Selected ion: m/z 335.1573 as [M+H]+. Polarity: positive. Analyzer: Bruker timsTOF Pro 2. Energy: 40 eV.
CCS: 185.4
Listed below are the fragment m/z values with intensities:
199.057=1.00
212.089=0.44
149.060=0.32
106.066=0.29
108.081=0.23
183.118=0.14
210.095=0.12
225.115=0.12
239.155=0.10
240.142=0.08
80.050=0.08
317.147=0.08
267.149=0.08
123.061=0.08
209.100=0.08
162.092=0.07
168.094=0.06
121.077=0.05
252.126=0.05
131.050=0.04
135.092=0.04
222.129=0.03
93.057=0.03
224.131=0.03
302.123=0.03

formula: C18H20F2N2O2
smiles: c1ccncc1C(C)N(C)C(=O)c1cc(C)c(OC(F)F)c(C)c1
name: 4-(difluoromethoxy)-N,3,5-trimethyl-N-[1-(pyridin-3-yl)ethyl]benzamide
